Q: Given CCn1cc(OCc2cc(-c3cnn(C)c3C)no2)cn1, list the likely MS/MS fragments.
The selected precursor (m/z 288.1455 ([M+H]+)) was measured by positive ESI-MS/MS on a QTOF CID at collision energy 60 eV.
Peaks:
strong (>30%): 122.0719 [C6H8N3+] 134.0720 [C7H8N3+] 148.0877 [C8H10N3+]
medium (5-30%): 80.0502 [C5H6N+] 95.0611 [C5H7N2+] 107.0610 [C6H7N2+] 121.0765 133.0659
